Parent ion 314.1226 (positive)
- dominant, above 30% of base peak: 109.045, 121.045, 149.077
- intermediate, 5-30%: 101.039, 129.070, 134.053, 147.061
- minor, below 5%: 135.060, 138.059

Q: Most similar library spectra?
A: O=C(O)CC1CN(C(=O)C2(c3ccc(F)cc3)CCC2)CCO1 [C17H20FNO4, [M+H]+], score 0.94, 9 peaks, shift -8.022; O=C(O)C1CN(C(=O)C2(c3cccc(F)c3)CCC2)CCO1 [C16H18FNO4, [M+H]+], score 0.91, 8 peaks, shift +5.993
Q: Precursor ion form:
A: [M+H]+
Q: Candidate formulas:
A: C15H20FNO3S (+1.7 ppm), C10H21ClFN5OS (+4.4 ppm), C8H17F2N7O2S (+6.6 ppm); 38 CHNOPSFCl formulas within 10 ppm
Q: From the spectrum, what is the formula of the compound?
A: C15H20FNO3S
Q: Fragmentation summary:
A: 149.077 C10H10F+, 147.061 C10H8F+, 135.060 C9H8F+, 134.053 C9H7F+, 129.070 C10H9+, 121.045 C8H6F+, 109.045 C7H6F+, 101.039 C8H5+
Q: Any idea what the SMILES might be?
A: O=S(C)(=O)CCCNC(=O)C1(c2ccc(F)cc2)CCC1
Q: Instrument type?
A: Bruker timsTOF Pro 2
Q: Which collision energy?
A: 40 eV
Q: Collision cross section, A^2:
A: 167.7
